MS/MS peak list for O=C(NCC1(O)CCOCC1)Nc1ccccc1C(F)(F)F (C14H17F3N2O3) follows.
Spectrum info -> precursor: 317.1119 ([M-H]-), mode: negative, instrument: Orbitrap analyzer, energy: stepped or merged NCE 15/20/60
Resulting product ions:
S > 30 %: m/z 156.0661,160.0374
M 5–30 %: m/z 41.9981,112.9853,317.1107
W ≤ 5 %: m/z 44.9977,120.0249,140.0310
